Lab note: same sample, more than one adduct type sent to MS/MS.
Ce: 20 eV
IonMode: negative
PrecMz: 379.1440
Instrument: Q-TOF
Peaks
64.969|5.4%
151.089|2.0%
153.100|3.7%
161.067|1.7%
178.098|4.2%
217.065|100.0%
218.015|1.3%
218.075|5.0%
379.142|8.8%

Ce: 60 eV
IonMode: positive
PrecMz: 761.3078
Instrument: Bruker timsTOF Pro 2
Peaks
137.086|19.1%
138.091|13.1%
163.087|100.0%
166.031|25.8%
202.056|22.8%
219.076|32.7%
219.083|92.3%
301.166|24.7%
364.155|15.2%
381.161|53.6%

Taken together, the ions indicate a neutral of 380.1513 from 379.1440 as [M-H]-; 380.1503 from 761.3078 as [2M+H]+.
FORMULA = C17H24N4O4S
FRAGMENTS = from the [2M+H]+ precursor, 301.166 C16H21N4O2+, 163.087 C9H11N2O+, 138.091 C8H12NO+
SMILES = N1(C(=O)NCc2ccncc2CC)CC2(C1)C(C(=O)NC)CCS2(=O)=O
